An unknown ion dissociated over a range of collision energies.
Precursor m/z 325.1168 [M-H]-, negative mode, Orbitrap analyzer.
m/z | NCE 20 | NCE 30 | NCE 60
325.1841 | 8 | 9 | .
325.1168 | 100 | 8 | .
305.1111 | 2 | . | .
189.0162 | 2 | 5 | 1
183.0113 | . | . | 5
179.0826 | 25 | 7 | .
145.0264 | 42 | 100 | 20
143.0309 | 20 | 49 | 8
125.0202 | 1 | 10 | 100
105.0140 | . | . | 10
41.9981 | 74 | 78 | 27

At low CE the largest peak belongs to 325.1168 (C16H16F3N2O2-); by high CE, 125.0202 (C7H3F2-) is largest.
Product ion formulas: 179.0826 C9H11N2O2-; 145.0264 C7H4F3-; 125.0202 C7H3F2-; 41.9981 CNO-. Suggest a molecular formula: C16H17F3N2O2. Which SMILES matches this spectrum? O=C1CCC(NC(=O)c2cccc(C(F)F)c2F)C2(CCC2)N1.
